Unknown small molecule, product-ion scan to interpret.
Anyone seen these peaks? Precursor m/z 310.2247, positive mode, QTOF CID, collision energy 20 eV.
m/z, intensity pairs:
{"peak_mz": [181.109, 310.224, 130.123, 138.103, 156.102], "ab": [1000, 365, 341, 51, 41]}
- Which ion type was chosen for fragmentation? [M+H]+
- What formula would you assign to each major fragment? 181.109 C8H13N4O+; 156.102 C8H14NO2+; 138.103 C7H12N3+; 130.123 C7H16NO+
- Any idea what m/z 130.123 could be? C7H16NO+
- Going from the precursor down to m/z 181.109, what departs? C7H15NO
- Composition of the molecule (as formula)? C15H27N5O2
- What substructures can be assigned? urea; morpholine
- What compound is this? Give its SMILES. CCC1(C)CN(C(=O)NCc2n[nH]c(C(C)(C)C)n2)CCO1
